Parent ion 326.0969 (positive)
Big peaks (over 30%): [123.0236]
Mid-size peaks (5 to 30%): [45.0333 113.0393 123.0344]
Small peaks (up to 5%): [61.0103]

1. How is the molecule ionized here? [M+H]+
2. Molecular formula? C14H16FN3O3S
3. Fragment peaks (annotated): 123.0236 C7H4FO+; 45.0333 C2H5O+
4. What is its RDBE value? 8
5. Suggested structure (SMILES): CCOCCSc1nnc(CNC(=O)c2ccc(F)cc2)o1
6. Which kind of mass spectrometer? Orbitrap ID-X
7. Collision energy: NCE 60
